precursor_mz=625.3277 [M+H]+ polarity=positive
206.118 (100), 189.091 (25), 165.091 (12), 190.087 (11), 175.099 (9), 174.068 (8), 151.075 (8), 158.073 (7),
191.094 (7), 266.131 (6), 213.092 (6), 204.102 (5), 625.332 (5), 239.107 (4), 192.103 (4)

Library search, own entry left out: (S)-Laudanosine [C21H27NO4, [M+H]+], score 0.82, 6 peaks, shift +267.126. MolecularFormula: C38H44N2O6. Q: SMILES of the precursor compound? COc1cc2c(cc1OC)C(Cc1ccc(Oc3cc(CC4c5cc(OC)c(OC)cc5CCN4C)ccc3O)cc1)N(C)CC2. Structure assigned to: Dauricine. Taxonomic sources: Menispermum dauricum, Menispermum canadense. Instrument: Orbitrap ID-X. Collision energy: stepped or merged NCE 20/45/60.
